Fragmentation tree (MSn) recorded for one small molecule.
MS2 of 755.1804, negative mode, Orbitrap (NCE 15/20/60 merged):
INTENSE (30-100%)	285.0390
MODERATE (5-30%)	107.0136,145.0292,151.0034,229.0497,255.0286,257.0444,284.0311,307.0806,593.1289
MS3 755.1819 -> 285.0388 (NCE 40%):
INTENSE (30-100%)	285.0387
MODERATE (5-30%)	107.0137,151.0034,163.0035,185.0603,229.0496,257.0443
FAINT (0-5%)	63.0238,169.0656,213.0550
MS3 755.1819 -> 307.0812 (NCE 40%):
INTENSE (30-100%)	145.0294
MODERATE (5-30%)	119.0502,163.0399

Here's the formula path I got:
C36H35O18- -(C21H26O12)-> C15H9O6-
C36H35O18- -(C21H20O11)-> C15H15O7-
ADDUCT	[M-H]-
FORMULA	C36H36O18
CLASS	Phenylpropanoids and polyketides > Flavonoids > Flavonoid glycosides
NP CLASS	Shikimates and Phenylpropanoids; Flavonoids; Flavonols
SMILES	O=C(C=Cc1ccc(O)cc1)OC1C(Oc2c(-c3ccc(O)cc3)oc3cc(OC4OC(CO)C(O)C(O)C4O)cc(O)c3c2=O)OC(CO)C(O)C1O
